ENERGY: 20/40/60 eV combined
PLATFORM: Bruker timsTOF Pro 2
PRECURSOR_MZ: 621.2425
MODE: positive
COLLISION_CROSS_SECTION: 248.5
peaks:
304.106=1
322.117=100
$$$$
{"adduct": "[2M+Na]+", "formula": "C16H17N3O3", "rdbe": "10"}
